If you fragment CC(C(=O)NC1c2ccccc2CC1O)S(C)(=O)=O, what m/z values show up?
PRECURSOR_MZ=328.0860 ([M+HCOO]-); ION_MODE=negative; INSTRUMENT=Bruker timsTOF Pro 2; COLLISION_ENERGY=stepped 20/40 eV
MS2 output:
91.9937:3 (C2H4O2S-) / 107.0173:11 (C3H7O2S-) / 146.0566:2 / 146.0607:13 (C9H8NO-) / 172.0400:5 / 174.0551:46 (C10H8NO2-) / 282.0802:100 (C13H16NO4S-)
